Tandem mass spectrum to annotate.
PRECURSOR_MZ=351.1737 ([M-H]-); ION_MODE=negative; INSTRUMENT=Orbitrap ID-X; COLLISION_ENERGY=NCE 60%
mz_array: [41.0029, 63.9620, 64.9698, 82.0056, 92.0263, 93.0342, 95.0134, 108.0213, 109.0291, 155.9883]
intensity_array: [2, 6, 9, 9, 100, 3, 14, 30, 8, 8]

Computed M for [M-H]-: 351.1737 + 1.0073 = 352.1810
Candidates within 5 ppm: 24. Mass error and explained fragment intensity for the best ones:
C12H29N6O2PS -0.2 ppm, 96%
C20H29ClO3 +1.3 ppm, 88%
C11H25FN8O2S +1.3 ppm, 96%
C19H29O4P +1.8 ppm, 88%
C18H28N2O3S -3.1 ppm, 100%
The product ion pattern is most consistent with C18H28N2O3S (mass error -3.1 ppm, RDBE 6).
Explaining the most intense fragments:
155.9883 C6H4O3S-, loss of C12H23N2
92.0263 C6H4O-, loss of C12H23N2O2S
64.9698 HO2S-, loss of C18H26N2O
63.9620 O2S-, loss of C18H27N2O
These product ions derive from CC1CCN(CCC2CCCN2S(=O)(=O)c2cccc(O)c2)CC1, molecular formula C18H28N2O3S.
Assign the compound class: Benzenoids > Benzene and substituted derivatives > Benzenesulfonamides
